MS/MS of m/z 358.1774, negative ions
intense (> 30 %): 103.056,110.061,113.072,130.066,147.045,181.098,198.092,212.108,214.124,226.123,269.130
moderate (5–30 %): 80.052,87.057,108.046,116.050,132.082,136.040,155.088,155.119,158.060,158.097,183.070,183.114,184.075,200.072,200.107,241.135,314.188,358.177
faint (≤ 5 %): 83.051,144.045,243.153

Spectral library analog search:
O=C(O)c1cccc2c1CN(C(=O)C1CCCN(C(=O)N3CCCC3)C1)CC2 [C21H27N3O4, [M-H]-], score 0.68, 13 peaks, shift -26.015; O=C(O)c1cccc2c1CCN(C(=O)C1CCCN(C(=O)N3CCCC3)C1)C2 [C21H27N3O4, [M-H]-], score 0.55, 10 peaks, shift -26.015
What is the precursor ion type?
[M-H]-
Elemental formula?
C19H25N3O4
Common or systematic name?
2-[1-(dimethylcarbamoyl)piperidine-4-carbonyl]-1,2,3,4-tetrahydroisoquinoline-8-carboxylic acid
Which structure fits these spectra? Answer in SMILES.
CN(C)C(=O)N1CCC(C(=O)N2CCc3cccc(C(=O)O)c3C2)CC1
Instrument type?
Bruker timsTOF Pro 2
Energy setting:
40 eV
CCS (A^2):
192.2
